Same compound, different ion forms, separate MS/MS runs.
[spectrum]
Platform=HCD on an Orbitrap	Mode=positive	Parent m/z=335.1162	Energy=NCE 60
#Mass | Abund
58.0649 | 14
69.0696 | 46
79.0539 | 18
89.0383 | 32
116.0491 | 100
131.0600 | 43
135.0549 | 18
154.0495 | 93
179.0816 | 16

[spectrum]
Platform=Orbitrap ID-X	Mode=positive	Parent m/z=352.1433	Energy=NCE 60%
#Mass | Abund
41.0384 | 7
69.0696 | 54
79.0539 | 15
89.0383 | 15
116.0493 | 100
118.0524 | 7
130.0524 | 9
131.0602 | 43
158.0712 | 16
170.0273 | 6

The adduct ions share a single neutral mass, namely 334.1089 from 335.1162 as [M+H]+; 334.1095 from 352.1433 as [M+NH4]+.
Which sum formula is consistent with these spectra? C15H18N4O3S. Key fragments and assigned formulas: from the [M+NH4]+ precursor, 158.0712 C9H8N3+, 131.0602 C8H7N2+, 89.0383 C7H5+, 79.0539 C6H7+, 69.0696 C5H9+. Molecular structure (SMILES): c1(Cc2cccc(S(N)(=O)=O)c2)noc(C(C#N)(CC)CC)n1.
